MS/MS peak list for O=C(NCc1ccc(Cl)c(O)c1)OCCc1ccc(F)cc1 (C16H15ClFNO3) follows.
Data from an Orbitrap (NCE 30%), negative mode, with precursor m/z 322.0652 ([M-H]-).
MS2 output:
above 30% of base peak: 200.0111 [C8H7ClNO3-] 182.0005 [C8H5ClNO2-] 164.0345 [C8H6NO3-] 156.0214 [C7H7ClNO-] 146.0240 [C8H4NO2-] 120.0448 [C7H6NO-]
